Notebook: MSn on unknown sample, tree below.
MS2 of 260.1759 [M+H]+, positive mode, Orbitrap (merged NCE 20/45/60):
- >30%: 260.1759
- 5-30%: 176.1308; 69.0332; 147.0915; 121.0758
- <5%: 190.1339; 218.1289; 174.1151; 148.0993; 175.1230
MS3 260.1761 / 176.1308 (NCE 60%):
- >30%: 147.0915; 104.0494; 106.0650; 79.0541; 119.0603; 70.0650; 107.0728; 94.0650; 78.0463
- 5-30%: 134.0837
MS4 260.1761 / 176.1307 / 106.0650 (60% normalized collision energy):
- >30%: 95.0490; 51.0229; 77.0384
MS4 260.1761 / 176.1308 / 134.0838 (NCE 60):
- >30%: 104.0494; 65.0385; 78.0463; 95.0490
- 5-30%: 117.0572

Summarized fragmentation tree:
C15H22N3O+, minus C4H6NO gives C11H16N2+, minus C4H8N gives C7H8N+
C15H22N3O+, minus C4H6NO gives C11H16N2+, minus C3H6 gives C8H10N2+
FORMULA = C15H21N3O
SMILES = Cc1cc(CNC(=O)C2CC2)cc(N2CCCC2)n1
